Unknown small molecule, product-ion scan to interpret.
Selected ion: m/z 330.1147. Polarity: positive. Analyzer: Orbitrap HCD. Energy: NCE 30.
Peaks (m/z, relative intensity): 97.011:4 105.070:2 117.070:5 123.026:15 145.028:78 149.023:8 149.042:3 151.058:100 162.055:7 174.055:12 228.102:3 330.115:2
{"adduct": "[M+H]+", "formula": "C18H19NO3S", "smiles": "O=C(NCCC(CCO)c1cccs1)c1cc2ccccc2o1"}
